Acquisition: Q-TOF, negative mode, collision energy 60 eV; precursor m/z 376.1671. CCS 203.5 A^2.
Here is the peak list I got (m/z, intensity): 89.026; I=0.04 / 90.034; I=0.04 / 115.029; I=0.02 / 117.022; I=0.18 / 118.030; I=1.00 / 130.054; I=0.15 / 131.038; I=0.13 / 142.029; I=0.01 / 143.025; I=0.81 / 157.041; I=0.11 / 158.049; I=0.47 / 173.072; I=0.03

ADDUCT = [M-H]-
NEUTRAL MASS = 377.1739
CANDIDATE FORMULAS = C22H23N3O3 (+1.2 ppm), C17H24ClN7O (+3.4 ppm), C15H30ClF2NO5 (-9.8 ppm); 74 CHNOPSFCl formulas within 10 ppm
FORMULA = C22H23N3O3
FRAGMENTS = 158.049 C9H6N2O-; 157.041 C9H5N2O-; 130.054 C8H6N2-
SMILES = COc1cccc(-c2cc(C(=O)NCC3CCOC3c3ccccc3)[nH]n2)c1
